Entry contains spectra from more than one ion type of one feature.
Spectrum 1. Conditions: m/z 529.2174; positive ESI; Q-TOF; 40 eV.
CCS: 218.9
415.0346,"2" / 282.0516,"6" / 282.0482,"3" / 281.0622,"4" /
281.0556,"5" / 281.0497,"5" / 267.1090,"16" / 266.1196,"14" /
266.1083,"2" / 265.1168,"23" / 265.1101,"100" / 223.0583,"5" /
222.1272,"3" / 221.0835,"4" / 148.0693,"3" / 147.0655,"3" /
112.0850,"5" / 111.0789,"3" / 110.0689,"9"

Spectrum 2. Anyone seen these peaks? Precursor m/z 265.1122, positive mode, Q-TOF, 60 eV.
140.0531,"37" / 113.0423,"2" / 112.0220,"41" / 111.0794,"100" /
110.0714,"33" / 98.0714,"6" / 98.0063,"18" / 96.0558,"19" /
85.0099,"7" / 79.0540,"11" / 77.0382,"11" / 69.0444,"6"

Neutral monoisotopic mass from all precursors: 264.1051 from 529.2174 as [2M+H]+, 264.1049 from 265.1122 as [M+H]+.
FORMULA: C12H16N4OS
FRAGMENTS: from the [M+H]+ precursor, 140.0531 C7H10NS+, 112.0220 C5H6NS+, 110.0714 C5H8N3+, 98.0063 C4H4NS+, 96.0558 C4H6N3+
SMILES: Cc1nnc(Cn2c3c(sc2=O)CCCC3)n1C
